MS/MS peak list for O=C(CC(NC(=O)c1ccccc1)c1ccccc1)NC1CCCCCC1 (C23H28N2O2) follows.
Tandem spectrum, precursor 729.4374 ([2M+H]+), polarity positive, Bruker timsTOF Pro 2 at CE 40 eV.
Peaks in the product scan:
mz: [97.100, 105.068, 122.060, 210.094, 245.168, 252.104, 365.222]
I: [7, 15, 10, 9, 7, 100, 60]
assignment: [null, null, "C7H8NO+", "C14H12NO+", "C15H21N2O+", "C16H14NO2+", null]
